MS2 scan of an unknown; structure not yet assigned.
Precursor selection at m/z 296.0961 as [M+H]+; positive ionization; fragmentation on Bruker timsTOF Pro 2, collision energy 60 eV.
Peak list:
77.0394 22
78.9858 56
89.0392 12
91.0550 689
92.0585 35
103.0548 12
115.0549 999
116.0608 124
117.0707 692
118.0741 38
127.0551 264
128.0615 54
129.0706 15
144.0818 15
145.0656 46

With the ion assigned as [M+H]+, the free molecule has mass 296.0961 - 1.0073 = 295.0888.
Mass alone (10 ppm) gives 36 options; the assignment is C14H17NO4S, error +3.4 ppm, RDBE 7.
Assigned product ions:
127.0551 C10H7+, loss of C4H11NO4S
117.0707 C9H9+, loss of C5H9NO4S
115.0549 C9H7+, loss of C5H11NO4S
91.0550 C7H7+, loss of C7H11NO4S; benzyl/tropylium
78.9858 CH3O2S+, loss of C13H15NO2
Interpreted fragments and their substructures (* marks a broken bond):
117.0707 *CC(*)Cc1ccccc1
115.0549 *CC(*)Cc1ccccc1
91.0550 *Cc1ccccc1
78.9858 *S(C)(=O)=O
These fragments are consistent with 3-benzyl-1-(2-methanesulfonylethyl)pyrrolidine-2,5-dione, C14H17NO4S (c1cccc(CC2CC(=O)N(CCS(C)(=O)=O)C2=O)c1).
